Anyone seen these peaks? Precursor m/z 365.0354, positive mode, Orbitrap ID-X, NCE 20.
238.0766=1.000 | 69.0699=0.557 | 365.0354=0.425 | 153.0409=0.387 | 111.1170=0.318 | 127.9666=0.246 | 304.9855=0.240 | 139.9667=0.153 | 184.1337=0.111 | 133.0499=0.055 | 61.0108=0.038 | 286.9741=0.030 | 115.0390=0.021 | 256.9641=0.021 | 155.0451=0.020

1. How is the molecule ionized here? [M+H]+
2. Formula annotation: C12H20Cl4N2O2
3. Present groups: amide; long alkyl chain
4. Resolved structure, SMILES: O=C(NCCCCCCCCNC(=O)C(Cl)Cl)C(Cl)Cl
